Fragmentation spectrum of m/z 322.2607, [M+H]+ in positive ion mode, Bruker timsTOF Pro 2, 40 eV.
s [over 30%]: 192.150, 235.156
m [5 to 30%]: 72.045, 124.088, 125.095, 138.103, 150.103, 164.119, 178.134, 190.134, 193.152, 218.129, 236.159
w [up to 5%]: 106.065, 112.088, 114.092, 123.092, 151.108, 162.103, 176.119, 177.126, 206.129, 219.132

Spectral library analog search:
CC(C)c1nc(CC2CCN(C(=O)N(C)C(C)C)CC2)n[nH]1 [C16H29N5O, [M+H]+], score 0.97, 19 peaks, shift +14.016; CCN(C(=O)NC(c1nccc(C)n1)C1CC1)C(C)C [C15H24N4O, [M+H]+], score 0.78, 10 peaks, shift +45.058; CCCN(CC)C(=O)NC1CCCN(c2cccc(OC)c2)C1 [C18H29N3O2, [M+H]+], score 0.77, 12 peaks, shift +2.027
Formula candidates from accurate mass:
C17H31N5O (+1.8 ppm), C15H36N3O2P (-3.4 ppm), C16H36ClN3O (-3.9 ppm), C16H35NO5 (+5.9 ppm), C14H35N5OS (-8.7 ppm); 6 CHNOPSFCl formulas within 10 ppm
State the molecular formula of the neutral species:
C17H31N5O
Assign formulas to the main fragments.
235.156 C12H19N4O+, 192.150 C11H18N3+, 150.103 C8H12N3+, 138.103 C7H12N3+, 72.045 C3H6NO+
Suggested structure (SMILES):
CCN(C(=O)N1CCC(Cc2n[nH]c(C(C)C)n2)CC1)C(C)C
